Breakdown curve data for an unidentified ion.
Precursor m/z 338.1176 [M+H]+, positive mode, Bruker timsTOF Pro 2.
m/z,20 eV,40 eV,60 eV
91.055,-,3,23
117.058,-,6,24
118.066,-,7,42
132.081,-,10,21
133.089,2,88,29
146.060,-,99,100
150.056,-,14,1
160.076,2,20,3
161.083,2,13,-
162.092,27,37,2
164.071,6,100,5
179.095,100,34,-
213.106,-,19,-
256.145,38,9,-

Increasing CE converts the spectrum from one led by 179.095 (C10H13NO2+) to one led by 146.060 (C9H8NO+).
Question: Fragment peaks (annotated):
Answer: 179.095 C10H13NO2+; 164.071 C9H10NO2+; 162.092 C10H12NO+; 161.083 C10H11NO+; 160.076 C10H10NO+; 146.060 C9H8NO+; 133.089 C9H11N+; 132.081 C9H10N+
Question: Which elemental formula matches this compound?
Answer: C15H19N3O4S
Question: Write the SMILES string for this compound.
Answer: Cc1cnn(C)c1S(=O)(=O)Nc1c(C(=O)O)cccc1C(C)C
